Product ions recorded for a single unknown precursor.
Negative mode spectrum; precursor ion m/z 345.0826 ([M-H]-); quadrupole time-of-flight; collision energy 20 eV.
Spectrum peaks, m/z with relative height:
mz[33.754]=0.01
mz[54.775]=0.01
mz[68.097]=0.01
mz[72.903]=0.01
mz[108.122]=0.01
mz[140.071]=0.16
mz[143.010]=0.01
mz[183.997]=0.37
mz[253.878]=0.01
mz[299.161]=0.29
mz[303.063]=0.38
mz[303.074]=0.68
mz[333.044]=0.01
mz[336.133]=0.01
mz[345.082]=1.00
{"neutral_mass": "346.0896", "fragments": "303.074 C13H14ClF2N2O2-, 183.997 C8H4ClFNO-, 140.071 C7H10NO2-", "neutral_losses": "C2H2O (ketene) to 303.074", "formula": "C15H17ClF2N2O3", "rdbe": "7", "groups": "amide; alcohol; benzene ring; piperidine; aryl fluoride; aryl chloride", "smiles": "CC(=O)N1CCCC(O)(C(=O)NCc2cc(F)c(Cl)cc2F)C1"}
